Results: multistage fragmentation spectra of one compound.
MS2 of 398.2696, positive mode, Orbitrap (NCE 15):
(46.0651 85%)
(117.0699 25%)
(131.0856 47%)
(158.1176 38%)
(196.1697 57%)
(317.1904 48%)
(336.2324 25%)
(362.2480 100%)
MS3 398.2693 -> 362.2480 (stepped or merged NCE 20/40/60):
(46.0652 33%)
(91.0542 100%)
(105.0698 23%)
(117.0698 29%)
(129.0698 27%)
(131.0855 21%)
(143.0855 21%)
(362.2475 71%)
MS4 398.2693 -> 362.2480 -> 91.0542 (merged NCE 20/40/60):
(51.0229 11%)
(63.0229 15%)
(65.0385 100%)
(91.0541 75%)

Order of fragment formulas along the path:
C25H36NO3+ -(H4O2)-> C25H32NO+ -(C18H25NO)-> C7H7+
PRECURSOR_TYPE:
[M+H-H2O]+
Anyone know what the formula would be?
C25H37NO4
Best-matching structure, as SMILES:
CCNC(=O)CCCC=CCC1C(O)CC(O)C1C=CC(O)CCc1ccccc1
Can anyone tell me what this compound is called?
Bimatoprost
